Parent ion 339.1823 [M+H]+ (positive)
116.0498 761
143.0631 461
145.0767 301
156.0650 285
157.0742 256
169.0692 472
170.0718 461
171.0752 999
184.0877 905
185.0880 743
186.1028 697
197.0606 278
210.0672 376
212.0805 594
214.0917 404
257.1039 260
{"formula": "C19H22N4O2", "fragments": "257.1039 C13H13N4O2+, 212.0805 C12H10N3O+, 210.0672 C12H8N3O+, 186.1028 C11H12N3+, 184.0877 C11H10N3+, 170.0718 C10H8N3+", "groups": "amide, pyridine, furan, pyrazole", "smiles": "Cc1nn(C)c2nc(-c3ccco3)cc(C(=O)NC3CCCCC3)c12", "instrument": "Bruker timsTOF Pro 2", "collision_energy": "60 eV", "ccs": "187.8"}
